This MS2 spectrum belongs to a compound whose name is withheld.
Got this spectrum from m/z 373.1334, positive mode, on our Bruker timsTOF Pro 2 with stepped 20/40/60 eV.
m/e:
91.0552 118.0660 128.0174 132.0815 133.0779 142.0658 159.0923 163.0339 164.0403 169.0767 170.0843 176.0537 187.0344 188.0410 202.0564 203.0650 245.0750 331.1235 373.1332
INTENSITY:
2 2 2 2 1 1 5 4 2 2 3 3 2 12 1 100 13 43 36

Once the [M+H]+ adduct is accounted for, M = 373.1334 - 1.0073 = 372.1261 Da.
Mass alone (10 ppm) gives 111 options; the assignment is C18H20N4O3S, error +1.4 ppm, RDBE 11.
Fragment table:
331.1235 C16H19N4O2S+, loss of ketene (C2H2O)
245.0750 C13H13N2OS+, loss of C5H8N2O2
203.0650 C11H11N2S+, loss of C7H10N2O3
188.0410 C10H8N2S+, loss of C8H13N2O3
It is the C18H20N4O3S compound drawn as CC(=O)N(c1ccc(C)cc1)c1nc(Cn2c(C(C)C)noc2=O)cs1.
